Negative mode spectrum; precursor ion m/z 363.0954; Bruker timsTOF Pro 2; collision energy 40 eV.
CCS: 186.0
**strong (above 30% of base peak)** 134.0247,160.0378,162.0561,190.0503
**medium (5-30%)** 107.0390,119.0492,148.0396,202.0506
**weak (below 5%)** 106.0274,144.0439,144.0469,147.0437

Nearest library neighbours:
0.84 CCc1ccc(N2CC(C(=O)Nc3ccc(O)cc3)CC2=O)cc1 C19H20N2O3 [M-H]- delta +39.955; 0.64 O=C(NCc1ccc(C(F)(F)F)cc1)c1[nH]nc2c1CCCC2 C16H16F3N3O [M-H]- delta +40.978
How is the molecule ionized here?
[M-H]-
Enter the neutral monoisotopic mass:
364.1035
Which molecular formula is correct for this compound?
C18H15F3N2O3
Compound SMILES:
O=C(Nc1ccc(O)cc1)C1CC(=O)N(c2cccc(C(F)(F)F)c2)C1
